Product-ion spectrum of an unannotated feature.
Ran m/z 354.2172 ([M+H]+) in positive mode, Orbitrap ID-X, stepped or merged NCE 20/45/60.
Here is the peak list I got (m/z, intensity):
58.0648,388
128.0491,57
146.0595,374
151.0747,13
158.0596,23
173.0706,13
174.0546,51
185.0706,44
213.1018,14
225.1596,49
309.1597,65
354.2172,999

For [M+H]+ the neutral molecule weighs 354.2172 - 1.0073 = 353.2099.
Entry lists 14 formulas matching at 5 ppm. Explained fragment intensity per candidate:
C21H27N3O2 -1.1 ppm, 100%
C14H24FN9O +3.2 ppm, 78%
C18H28FN3O3 -4.4 ppm, 81%
Fragment-based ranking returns C21H27N3O2; error = -1.1 ppm, RDBE = 10.
Here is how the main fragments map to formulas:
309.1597 C19H21N2O2+, loss of dimethylamine or ethylamine (C2H7N)
225.1596 C12H21N2O2+, loss of C9H7N
185.0706 C11H9N2O+, loss of C10H19NO
146.0595 C9H8NO+, loss of C12H20N2O
128.0491 C9H6N+, loss of C12H22N2O2
58.0648 C3H8N+, loss of C18H20N2O2; dimethyliminium
We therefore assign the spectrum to CN(C)CC1CN(C(=O)c2ccc3ccccc3n2)CC12CCOCC2, a compound of formula C21H27N3O2.
